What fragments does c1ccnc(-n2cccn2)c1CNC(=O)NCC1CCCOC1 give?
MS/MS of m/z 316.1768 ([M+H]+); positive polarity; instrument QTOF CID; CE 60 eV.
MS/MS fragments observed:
+++ (30-100%)	131.061, 158.072 [C9H8N3+]
++ (5-30%)	77.039 [C6H5+], 104.050, 118.053 [C7H6N2+], 157.064
+ (0-5%)	78.034 [C5H4N+], 103.054, 130.065, 141.045 [C9H5N2+], 156.056 [C9H6N3+]
